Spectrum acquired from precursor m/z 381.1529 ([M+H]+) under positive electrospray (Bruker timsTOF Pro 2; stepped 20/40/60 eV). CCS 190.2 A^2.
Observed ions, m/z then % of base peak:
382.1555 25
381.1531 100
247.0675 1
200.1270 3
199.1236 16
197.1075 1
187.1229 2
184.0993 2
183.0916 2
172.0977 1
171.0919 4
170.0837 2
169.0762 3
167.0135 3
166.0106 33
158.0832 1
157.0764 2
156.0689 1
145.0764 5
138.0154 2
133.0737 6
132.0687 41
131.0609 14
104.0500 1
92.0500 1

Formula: C21H18F2N4O. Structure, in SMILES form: N#Cc1cc(F)c(C(=O)N2CCC(Cc3nc4ccccc4[nH]3)CC2)c(F)c1. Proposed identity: 4-{4-[(1H-1,3-benzodiazol-2-yl)methyl]piperidine-1-carbonyl}-3,5-difluorobenzonitrile.
